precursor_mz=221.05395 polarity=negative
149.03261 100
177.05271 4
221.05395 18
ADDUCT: [M-H]-
FORMULA: C8H9F3N2O2
PRECURSOR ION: C8H8F3N2O2-
GROUPS: carboxylic acid; pyrazole; trifluoromethyl
SMILES: Cc1cc(C(F)(F)F)nn1CCC(=O)O
INSTRUMENT: Orbitrap ID-X
COLLISION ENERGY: NCE 15
